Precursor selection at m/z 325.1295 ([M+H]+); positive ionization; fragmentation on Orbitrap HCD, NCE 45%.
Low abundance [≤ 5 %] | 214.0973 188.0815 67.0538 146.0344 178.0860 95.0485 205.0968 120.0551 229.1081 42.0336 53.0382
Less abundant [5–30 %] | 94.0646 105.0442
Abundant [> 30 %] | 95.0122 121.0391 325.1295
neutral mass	324.1222
candidate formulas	C17H16N4O3 (-0.1 ppm), C9H20N6O5S (+2.0 ppm), C14H25FO3S2 (-2.1 ppm), C11H22Cl2N6O (-3.1 ppm), C16H20O7 (+4.1 ppm); 25 CHNOPSFCl formulas within 5 ppm
formula	C17H16N4O3
fragments	214.0973 C12H12N3O+; 121.0391 C6H5N2O+; 105.0442 C6H5N2+; 95.0122 C5H3O2+; 94.0646 C6H8N+
smiles	O=C(c1ccco1)N1CCCC(c2nc(-c3ccncc3)no2)C1
name	4-{5-[1-(furan-2-carbonyl)piperidin-3-yl]-1,2,4-oxadiazol-3-yl}pyridine
